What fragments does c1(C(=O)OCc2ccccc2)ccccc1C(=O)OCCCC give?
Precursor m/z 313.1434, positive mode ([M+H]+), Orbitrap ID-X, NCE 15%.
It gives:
No.,MZ,int,assignment
1,91.054,100,C7H7+
2,149.024,67,C8H5O3+
3,205.087,2,C12H13O3+
